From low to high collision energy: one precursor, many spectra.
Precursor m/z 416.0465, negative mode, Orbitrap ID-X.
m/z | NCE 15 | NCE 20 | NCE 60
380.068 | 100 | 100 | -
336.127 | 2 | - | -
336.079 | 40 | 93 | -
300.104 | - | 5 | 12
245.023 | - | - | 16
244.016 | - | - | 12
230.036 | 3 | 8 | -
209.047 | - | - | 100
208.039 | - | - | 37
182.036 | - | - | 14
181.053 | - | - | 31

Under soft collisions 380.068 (C21H15ClNO4-) leads; under hard collisions 209.047 (C13H7NO2-) leads.
How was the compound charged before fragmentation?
[M+Cl]-
Identify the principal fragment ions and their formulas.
380.068 C21H15ClNO4-, 336.079 C20H15ClNO2-, 300.104 C20H14NO2-, 209.047 C13H7NO2-, 208.039 C13H6NO2-
Chemical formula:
C21H16ClNO4
Can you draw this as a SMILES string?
O=C(Nc1ccc(Cl)c(C(=O)O)c1)c1ccc(OCc2ccccc2)cc1
